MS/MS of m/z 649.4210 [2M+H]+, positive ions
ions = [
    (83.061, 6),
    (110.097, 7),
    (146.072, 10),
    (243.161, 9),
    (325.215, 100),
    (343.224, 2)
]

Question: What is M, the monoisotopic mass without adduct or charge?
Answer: 324.2062
Question: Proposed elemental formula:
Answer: C18H24N6
Question: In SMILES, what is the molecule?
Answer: c1(C#N)cc(N(C)CC2CCCN(C)C2c2cncn2C)ccn1
Question: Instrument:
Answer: Bruker timsTOF Pro 2
Question: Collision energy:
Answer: 20/40/60 eV combined
Question: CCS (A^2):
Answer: 243.0
